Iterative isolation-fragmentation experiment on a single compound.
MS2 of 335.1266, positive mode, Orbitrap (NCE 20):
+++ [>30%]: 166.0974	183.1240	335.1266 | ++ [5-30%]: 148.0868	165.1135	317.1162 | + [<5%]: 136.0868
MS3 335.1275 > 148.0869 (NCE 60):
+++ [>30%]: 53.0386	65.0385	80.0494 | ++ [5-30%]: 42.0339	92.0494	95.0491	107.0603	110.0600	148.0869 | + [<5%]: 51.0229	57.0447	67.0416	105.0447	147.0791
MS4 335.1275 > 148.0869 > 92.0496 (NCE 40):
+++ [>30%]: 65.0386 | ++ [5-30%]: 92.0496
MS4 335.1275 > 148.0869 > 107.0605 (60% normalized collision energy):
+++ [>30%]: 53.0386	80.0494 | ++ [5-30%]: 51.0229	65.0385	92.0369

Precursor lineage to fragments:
C16H20ClN4O2+ -(C8H10ClNO2)-> C8H10N3+ -(C2H4N2)-> C6H6N+
C16H20ClN4O2+ -(C8H10ClNO2)-> C8H10N3+ -(C2H3N)-> C6H7N2+
Adduct: [M+H]+
Formula: C16H19ClN4O2
Smiles: C1(CNC(=O)Cc2ccccc2Cl)CCC(c2n[nH]c(C)n2)O1
